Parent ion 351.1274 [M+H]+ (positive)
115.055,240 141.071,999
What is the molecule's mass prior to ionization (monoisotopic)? 350.1186. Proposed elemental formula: C21H19ClN2O. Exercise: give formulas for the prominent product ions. 141.071 C11H9+. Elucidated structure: O=C(NC1CC1)c1ccc(NCc2cccc3ccccc23)cc1Cl. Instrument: Bruker timsTOF Pro 2. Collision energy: 60 eV.
